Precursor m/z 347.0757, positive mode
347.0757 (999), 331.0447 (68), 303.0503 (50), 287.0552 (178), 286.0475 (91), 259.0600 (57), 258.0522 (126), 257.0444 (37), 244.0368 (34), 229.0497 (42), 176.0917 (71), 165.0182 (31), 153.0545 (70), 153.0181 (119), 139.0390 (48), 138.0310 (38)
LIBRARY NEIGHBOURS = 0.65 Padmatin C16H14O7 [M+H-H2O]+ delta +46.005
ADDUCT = [M+H]+
FORMULA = C17H14O8
FRAGMENTS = 287.0552 C15H11O6+; 286.0475 C15H10O6+; 258.0522 C14H10O5+; 153.0545 C8H9O3+; 153.0181 C7H5O4+
CLASS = Flavonoids
NP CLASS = Shikimates and Phenylpropanoids / Flavonoids
SMILES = COc1cc(-c2oc3cc(O)cc(O)c3c(=O)c2O)cc(OC)c1O
NAME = Syringetin
REPORTED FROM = Pinus halepensis, Pinus brutia
INSTRUMENT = Orbitrap ID-X, MSn scans merged into one pseudo-MS2
COLLISION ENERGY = NCE 20/40/45/60 merged
